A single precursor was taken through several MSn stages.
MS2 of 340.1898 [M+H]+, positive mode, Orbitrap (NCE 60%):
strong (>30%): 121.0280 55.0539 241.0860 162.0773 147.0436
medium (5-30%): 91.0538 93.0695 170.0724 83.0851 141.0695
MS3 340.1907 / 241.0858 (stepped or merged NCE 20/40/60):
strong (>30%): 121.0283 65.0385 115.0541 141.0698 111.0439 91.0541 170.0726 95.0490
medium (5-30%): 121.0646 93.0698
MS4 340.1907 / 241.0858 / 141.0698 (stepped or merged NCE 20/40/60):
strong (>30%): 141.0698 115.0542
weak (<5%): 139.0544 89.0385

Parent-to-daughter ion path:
C21H26NO3+, minus C6H13N gives C15H13O3+
What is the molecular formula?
C21H25NO3
Structure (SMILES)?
CC1CCN(C(=O)c2cccc(OCCOc3ccccc3)c2)CC1
